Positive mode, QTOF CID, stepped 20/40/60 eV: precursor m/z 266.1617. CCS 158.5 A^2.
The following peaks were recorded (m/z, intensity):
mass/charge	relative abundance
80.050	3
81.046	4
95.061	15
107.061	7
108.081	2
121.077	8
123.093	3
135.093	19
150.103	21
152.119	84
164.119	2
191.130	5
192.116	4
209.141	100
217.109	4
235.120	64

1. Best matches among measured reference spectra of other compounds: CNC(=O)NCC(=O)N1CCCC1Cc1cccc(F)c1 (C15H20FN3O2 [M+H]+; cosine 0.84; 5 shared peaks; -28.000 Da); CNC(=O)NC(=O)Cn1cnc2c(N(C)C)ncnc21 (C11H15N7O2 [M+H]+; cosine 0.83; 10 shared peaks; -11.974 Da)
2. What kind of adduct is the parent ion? [M+H]+
3. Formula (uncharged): C12H19N5O2
4. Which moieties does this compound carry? amide, urea, piperidine, imidazole
5. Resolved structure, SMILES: CNC(=O)NCC(=O)N1CCC(c2cnc[nH]2)CC1
